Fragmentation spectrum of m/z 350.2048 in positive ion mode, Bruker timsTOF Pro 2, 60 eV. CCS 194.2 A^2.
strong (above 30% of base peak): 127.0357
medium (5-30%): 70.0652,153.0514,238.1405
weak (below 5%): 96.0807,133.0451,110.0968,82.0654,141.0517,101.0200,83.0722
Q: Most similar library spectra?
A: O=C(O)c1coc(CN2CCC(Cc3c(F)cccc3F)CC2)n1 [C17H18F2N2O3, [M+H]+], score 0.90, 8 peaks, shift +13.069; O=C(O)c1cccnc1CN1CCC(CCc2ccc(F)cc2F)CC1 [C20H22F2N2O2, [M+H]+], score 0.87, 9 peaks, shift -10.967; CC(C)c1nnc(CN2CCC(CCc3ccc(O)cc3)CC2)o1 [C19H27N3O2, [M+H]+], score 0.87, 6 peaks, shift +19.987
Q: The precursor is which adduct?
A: [M+H]+
Q: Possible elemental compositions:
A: C14H23N9O2 (+0.2 ppm), C21H29ClFN (+0.8 ppm), C11H27ClF3N7 (+1.9 ppm), C19H25F2N3O (+2.7 ppm), C11H27N9O2S (-9.5 ppm); 26 CHNOPSFCl formulas within 10 ppm
Q: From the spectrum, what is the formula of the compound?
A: C19H25F2N3O
Q: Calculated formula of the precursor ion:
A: C19H26F2N3O+
Q: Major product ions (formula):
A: 238.1405 C14H18F2N+; 153.0514 C9H7F2+; 127.0357 C7H5F2+; 70.0652 C4H8N+
Q: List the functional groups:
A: tertiary amine, benzene ring, piperidine, aryl fluoride
Q: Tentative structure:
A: CC(C)c1nnc(CN2CCC(CCc3ccc(F)cc3F)CC2)o1
Q: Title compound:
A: 4-[2-(2,4-difluorophenyl)ethyl]-1-{[5-(propan-2-yl)-1,3,4-oxadiazol-2-yl]methyl}piperidine
